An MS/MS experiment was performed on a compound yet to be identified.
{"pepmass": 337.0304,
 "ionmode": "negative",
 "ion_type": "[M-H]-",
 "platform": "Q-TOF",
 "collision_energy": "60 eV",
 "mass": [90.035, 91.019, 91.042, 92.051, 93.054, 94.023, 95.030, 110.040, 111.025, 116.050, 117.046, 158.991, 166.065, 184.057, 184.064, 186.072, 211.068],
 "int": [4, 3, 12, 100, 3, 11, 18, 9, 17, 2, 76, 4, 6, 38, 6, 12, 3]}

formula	C14H11FN2O5S
smiles	NC(=O)c1ccccc1NS(=O)(=O)c1ccc(C(=O)O)c(F)c1
